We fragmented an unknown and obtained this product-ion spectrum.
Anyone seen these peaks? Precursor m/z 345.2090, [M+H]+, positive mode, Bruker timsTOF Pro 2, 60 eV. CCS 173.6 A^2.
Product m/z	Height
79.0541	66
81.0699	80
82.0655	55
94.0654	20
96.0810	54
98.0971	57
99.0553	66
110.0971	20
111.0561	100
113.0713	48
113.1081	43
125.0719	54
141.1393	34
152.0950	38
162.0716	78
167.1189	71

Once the [M+H]+ adduct is accounted for, M = 345.2090 - 1.0073 = 344.2017 Da.
Of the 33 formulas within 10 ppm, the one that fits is C19H25FN4O (+1.4 ppm, RDBE 9).
Assigned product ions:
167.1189 C9H15N2O+, loss of C10H11FN2
162.0716 C10H9FN+, loss of C9H17N3O
111.0561 C5H7N2O+, loss of C14H19FN2
99.0553 C4H7N2O+, loss of C15H19FN2
98.0971 C6H12N+, loss of C13H14FN3O
81.0699 C6H9+, loss of C13H17FN4O
79.0541 C6H7+, loss of C13H19FN4O
The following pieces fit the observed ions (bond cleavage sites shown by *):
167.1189 *C(=O)N1CCC2CCC(C1)N2C
162.0716 *CCc1c[nH]c2ccc(F)cc12
Everything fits CN1C2CCC1CN(C(=O)NCCc1c[nH]c3ccc(F)cc13)CC2, a C19H25FN4O molecule.
Stereochemistry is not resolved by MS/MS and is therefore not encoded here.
